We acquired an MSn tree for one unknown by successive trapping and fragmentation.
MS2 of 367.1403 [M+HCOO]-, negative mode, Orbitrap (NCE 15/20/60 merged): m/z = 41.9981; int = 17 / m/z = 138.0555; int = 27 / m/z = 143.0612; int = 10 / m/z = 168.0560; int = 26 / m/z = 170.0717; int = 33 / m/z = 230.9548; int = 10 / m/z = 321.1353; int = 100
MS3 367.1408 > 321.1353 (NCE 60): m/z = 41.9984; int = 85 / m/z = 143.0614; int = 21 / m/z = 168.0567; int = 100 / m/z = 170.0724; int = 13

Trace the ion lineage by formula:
C19H19N4O4- -(CH2O2)-> C18H17N4O2-
formula: C18H18N4O2
smiles: Cc1cc(C(=O)N2CCc3[nH]cnc3C2c2cccnc2)oc1C
